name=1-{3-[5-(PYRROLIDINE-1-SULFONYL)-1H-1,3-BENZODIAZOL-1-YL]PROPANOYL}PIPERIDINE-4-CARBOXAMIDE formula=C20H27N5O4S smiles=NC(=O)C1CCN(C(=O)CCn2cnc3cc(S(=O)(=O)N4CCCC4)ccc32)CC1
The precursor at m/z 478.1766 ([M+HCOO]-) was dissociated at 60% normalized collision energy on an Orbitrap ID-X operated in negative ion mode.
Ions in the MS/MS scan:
strong (>30%): 44.9977
medium (5-30%): 179.9990 250.0648
weak (<5%): 116.0376
